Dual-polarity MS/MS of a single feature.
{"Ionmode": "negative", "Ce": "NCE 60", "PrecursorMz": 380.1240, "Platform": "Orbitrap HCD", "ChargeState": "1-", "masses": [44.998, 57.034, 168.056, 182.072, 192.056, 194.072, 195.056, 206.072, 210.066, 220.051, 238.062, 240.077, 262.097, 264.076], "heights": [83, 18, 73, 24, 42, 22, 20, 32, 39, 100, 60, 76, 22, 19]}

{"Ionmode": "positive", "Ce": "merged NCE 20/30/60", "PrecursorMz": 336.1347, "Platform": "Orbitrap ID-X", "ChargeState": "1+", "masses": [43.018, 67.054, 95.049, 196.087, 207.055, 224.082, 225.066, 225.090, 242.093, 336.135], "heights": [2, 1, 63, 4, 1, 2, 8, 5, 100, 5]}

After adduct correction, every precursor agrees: 335.1258 from 380.1240 as [M+HCOO]-; 335.1274 from 336.1347 as [M+H]+.
Q: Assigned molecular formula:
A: C19H17N3O3
Q: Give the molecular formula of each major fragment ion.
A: from the [M+H]+ precursor, 242.093 C13H12N3O2+, 225.066 C13H9N2O2+, 196.087 C12H10N3+, 95.049 C6H7O+
Q: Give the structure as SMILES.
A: Cc1ccc(CNc2ncnc3ccc(-c4ccc(CO)o4)cc23)o1
